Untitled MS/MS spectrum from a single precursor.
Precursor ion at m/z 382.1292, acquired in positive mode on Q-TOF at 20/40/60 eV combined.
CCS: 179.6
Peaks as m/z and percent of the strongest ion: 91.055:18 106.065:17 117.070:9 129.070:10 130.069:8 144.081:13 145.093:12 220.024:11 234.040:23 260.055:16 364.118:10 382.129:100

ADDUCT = [M+H]+
FORMULA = C19H21F2NO3S
SMILES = O=S(=O)(c1ccccc1N1CCC(c2ccccc2)C(CO)C1)C(F)F
NAME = [(3R,4R)-1-(2-difluoromethanesulfonylphenyl)-4-phenylpiperidin-3-yl]methanol
